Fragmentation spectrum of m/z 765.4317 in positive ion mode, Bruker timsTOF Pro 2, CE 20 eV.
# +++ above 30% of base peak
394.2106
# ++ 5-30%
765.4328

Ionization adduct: [2M+Na]+
Elemental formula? C21H29N3O3
What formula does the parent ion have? C42H58N6NaO6+
